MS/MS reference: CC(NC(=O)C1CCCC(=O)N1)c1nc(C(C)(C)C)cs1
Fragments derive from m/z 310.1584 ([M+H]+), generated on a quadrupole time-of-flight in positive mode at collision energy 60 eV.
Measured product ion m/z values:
{98.0605 (I=4) [C5H8NO+] 99.0264 (I=3) 112.0221 (I=10) [C5H6NS+] 125.0297 (I=4) [C6H7NS+] 138.0377 (I=23) [C7H8NS+] 152.0535 (I=100) [C8H10NS+] 153.0609 (I=71) [C8H11NS+] 154.0588 (I=13) 155.0575 (I=5) 168.0848 (I=34) [C9H14NS+]}
Collision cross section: 176.4
